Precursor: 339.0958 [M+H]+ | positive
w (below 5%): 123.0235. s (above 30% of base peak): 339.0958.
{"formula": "C19H15FN2OS", "precursor_ion": "C19H16FN2OS+", "smiles": "C1CN(C(=O)c2ccc(F)cc2)c2ccc(-c3csc(C)n3)cc21", "name": "1-(4-FLUOROBENZOYL)-5-(2-METHYL-1,3-THIAZOL-4-YL)-2,3-DIHYDRO-1H-INDOLE", "instrument": "Orbitrap ID-X", "collision_energy": "20% (normalized)"}
